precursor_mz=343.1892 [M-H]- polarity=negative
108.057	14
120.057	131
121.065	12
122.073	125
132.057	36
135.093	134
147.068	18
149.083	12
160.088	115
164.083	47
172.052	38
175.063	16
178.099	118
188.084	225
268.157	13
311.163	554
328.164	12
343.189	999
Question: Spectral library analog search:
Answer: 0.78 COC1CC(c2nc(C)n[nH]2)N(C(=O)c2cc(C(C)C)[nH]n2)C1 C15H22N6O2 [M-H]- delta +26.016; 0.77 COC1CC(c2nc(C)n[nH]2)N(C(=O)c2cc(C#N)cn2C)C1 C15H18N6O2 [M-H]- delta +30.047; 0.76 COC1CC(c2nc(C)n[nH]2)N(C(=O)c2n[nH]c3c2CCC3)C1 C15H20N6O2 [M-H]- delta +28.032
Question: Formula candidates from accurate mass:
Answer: C17H24N6O2 (+1.2 ppm), C22H26F2O (+3.8 ppm), C12H24F4N6O (+5.0 ppm), C19H33ClOS (+7.0 ppm), C16H31F3O2S (-9.3 ppm); 37 CHNOPSFCl formulas within 10 ppm
Question: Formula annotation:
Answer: C17H24N6O2
Question: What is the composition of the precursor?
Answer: C17H23N6O2-
Question: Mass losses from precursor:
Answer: CH4O (methanol) to 311.163
Question: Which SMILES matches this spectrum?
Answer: COC1CC(c2nc(C)n[nH]2)N(C(=O)c2cnc(C(C)C)nc2C)C1
Question: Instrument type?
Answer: Bruker timsTOF Pro 2
Question: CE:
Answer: stepped 20/40/60 eV
Question: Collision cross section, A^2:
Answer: 185.7
